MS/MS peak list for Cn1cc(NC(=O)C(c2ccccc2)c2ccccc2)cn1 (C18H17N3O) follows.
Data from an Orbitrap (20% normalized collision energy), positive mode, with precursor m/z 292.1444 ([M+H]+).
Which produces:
292.144 100 C18H18N3O+
186.103 26 C11H12N3+
167.085 24 C13H11+
214.098 13 C12H12N3O+
98.071 9 C4H8N3+
136.051 4 C6H6N3O+
171.092 3
